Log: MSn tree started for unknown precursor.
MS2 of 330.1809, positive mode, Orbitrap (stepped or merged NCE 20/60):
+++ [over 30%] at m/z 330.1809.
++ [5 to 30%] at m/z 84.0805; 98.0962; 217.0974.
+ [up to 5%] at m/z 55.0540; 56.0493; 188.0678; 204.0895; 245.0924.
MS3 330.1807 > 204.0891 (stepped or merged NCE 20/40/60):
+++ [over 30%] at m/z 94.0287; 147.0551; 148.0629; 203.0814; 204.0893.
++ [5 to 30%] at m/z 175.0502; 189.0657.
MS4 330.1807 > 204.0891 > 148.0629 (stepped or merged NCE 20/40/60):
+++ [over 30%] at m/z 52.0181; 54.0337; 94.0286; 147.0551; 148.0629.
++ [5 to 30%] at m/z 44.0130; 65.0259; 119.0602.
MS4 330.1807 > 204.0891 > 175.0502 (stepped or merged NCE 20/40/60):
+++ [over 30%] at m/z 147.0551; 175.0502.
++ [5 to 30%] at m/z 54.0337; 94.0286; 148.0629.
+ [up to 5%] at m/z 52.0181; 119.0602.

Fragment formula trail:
C18H24N3O3+ -(C7H12NO)-> C11H12N2O2+ -(C3H4O)-> C8H8N2O+
C18H24N3O3+ -(C7H12NO)-> C11H12N2O2+ -(C2H5)-> C9H7N2O2+
ADDUCT: [M+H]+
FORMULA: C18H23N3O3
SMILES: CCc1nc2cc3c(cc2n1CC(=O)N1CCCCC1)OCCO3
